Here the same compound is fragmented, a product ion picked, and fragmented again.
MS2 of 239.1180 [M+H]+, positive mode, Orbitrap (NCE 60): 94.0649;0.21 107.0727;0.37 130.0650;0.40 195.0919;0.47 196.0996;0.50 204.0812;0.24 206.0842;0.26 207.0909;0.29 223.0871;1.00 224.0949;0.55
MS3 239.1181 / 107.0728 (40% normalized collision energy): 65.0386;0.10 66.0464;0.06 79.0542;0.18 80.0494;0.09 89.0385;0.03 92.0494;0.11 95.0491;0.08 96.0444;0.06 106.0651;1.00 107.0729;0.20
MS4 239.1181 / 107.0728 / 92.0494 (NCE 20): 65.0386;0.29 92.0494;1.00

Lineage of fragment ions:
C15H15N2O+, minus C8H6NO gives C7H9N+, minus CH3 gives C6H6N+
Provide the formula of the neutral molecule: C15H14N2O. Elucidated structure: Cc1cc(C)c(C=C2C(=O)Nc3ccccc32)[nH]1. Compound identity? Semaxanib.
